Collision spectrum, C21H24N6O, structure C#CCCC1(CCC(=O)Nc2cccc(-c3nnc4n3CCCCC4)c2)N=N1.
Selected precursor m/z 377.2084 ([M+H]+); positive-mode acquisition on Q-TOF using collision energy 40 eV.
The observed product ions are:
# STRONG, above 30% of base peak
228.138 269.141 [C15H17N4O+]
# MEDIUM, 5-30%
174.091 187.099 [C10H11N4+] 212.118 [C13H14N3+] 213.078 [C11H9N4O+] 227.133 255.125 [C14H15N4O+] 349.203 [C21H25N4O+]
# WEAK, below 5%
230.141
CCS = 195.3
